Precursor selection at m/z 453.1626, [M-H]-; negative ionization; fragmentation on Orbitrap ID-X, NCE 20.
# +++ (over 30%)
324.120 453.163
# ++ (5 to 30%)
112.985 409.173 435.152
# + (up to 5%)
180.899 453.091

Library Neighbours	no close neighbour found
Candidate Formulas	C18H34Cl2F2O6 (-0.4 ppm), C20H24F6N2O3 (+1.7 ppm), C20H22N8O5 (-3.2 ppm), C14H27ClF4N6O4 (-4.3 ppm), C15H28ClFN8O3S (+4.7 ppm); 126 CHNOPSFCl formulas within 5 ppm
Formula	C20H22N8O5
Precursor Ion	C20H21N8O5-
Smiles	CN(Cc1cnc2nc(N)nc(N)c2n1)c1ccc(C(=O)NC(CCC(=O)O)C(=O)O)cc1
Name	methotrexate
